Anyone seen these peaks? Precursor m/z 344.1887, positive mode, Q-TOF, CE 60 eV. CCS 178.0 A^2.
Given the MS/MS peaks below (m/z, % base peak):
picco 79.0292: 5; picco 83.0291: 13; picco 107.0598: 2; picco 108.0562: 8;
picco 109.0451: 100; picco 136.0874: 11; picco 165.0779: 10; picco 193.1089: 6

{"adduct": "[M+H]+", "formula": "C18H22FN5O", "smiles": "CNC(=O)c1ccc(N2CCCN(Cc3ccccc3F)CC2)nn1"}
